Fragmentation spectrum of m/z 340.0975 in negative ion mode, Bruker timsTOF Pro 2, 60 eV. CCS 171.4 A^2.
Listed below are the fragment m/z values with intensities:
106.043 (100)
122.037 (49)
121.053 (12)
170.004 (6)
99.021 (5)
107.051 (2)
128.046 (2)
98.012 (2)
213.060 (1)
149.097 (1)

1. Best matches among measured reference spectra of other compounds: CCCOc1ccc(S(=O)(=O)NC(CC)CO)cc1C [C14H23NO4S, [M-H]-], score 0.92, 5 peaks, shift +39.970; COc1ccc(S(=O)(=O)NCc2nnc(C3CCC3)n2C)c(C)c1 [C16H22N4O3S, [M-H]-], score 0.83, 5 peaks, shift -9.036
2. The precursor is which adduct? [M-H]-
3. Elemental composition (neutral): C14H19N3O5S
4. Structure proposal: Cc1cc(S(=O)(=O)NCCc2nc(=O)o[nH]2)ccc1OC(C)C
